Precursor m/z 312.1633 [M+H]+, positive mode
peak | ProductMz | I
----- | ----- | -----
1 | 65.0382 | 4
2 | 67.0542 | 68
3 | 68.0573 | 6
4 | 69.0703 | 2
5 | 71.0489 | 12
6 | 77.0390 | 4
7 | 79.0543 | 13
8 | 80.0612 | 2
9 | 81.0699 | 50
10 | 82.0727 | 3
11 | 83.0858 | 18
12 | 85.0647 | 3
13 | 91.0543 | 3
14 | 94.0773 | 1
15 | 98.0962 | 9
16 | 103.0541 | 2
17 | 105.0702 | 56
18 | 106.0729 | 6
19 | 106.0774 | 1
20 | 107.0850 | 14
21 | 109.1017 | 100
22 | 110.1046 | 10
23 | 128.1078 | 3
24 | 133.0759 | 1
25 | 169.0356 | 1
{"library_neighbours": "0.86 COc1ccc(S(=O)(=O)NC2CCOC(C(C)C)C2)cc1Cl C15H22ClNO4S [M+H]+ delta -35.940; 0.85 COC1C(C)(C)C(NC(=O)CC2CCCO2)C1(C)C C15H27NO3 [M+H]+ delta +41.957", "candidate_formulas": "C16H25NO3S (+1.6 ppm), C12H24F2N3O2P (-4.5 ppm), C16H22FNO4 (+8.8 ppm); 24 CHNOPSFCl formulas within 10 ppm", "formula": "C16H25NO3S", "precursor_ion": "C16H26NO3S+", "smiles": "Cc1ccc(C)c(S(=O)(=O)NC2CCOC(C(C)C)C2)c1", "name": "2,5-dimethyl-N-[2-(propan-2-yl)oxan-4-yl]benzene-1-sulfonamide", "instrument": "Bruker timsTOF Pro 2", "collision_energy": "40 eV", "ccs": "164.0"}
